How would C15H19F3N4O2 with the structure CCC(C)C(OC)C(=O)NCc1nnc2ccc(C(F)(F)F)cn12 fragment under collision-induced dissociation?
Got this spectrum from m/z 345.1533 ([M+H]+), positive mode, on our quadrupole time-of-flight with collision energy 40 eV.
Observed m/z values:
69.070,11[C5H9+] 97.065,4[C6H9O+] 101.097,40[C6H13O+] 141.026,6 146.022,7 161.033,5 163.049,13 188.044,97[C7H5F3N3+] 200.044,86[C8H5F3N3+] 202.058,6[C8H7F3N3+] 217.070,16[C8H8F3N4+] 228.062,10 243.050,100[C9H6F3N4O+] 273.060,11[C10H8F3N4O2+] 285.133,16[C13H16F3N4+] 345.155,8[C15H20F3N4O2+]
Collision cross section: 176.9
